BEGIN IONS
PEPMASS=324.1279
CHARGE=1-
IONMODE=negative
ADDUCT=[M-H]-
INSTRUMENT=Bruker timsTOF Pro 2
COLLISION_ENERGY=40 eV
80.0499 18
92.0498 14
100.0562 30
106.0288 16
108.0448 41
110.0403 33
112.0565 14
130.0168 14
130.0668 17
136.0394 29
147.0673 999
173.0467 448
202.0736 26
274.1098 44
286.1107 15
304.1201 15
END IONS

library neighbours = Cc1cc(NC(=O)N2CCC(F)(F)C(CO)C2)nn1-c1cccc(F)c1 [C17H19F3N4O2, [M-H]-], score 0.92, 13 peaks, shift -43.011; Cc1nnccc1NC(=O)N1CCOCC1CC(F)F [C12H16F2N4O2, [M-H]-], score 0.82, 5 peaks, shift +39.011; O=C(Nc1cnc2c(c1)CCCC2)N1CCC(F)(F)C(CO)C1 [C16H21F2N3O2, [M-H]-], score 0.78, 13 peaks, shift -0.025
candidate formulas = C14H17F2N5O2 (+0.4 ppm), C9H18ClF2N9 (+3.1 ppm), C17H16FN5O (+4.0 ppm), C9H17F6N5O (+4.5 ppm), C12H16F5N5 (+8.0 ppm); 38 CHNOPSFCl formulas within 10 ppm
formula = C14H17F2N5O2
fragments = 274.1098 C13H13FN5O-, 173.0467 C8H5N4O-, 147.0673 C7H7N4-, 110.0403 C6H5FN-, 108.0448 C6H6NO-, 100.0562 C5H7FN-
rdbe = 8
smiles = Cc1nc2ccc(NC(=O)N3CCC(F)(F)C(CO)C3)cn2n1
name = 4,4-difluoro-3-(hydroxymethyl)-N-{2-methyl-[1,2,4]triazolo[1,5-a]pyridin-6-yl}piperidine-1-carboxamide
